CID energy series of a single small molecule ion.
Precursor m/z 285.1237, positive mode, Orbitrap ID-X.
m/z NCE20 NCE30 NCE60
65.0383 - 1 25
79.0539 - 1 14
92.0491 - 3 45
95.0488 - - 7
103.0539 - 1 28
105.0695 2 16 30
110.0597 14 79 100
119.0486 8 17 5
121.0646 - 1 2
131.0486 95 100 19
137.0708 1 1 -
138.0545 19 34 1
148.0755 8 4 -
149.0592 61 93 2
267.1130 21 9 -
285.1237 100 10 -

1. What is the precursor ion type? [M+H]+
2. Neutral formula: C16H16N2O3
3. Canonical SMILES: Cc1cccc(C(=O)NCCc2ccc(C(=O)O)cc2)n1
